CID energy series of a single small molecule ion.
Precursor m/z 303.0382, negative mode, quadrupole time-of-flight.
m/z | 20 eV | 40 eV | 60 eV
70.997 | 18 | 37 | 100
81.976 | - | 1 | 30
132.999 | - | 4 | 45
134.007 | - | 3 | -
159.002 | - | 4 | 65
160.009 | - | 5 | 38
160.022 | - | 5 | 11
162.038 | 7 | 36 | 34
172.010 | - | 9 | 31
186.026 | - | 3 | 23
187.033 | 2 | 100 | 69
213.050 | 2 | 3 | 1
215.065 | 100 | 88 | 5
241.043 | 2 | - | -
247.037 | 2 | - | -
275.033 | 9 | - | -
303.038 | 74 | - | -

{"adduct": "[M-H]-", "fragments": "187.033 C10H7N2S-; 186.026 C10H6N2S-; 172.010 C9H4N2S-; 162.038 C9H8NS-; 160.022 C9H6NS-; 160.009 C8H4N2S-; 159.002 C8H3N2S-; 132.999 C7H3NS-", "formula": "C13H12N4OS2", "smiles": "C1CCCc2c1sc(NC(=O)c1snnc1C)c2C#N", "name": "N-(3-cyano-4,5,6,7-tetrahydro-1-benzothiophen-2-yl)-4-methyl-1,2,3-thiadiazole-5-carboxamide"}
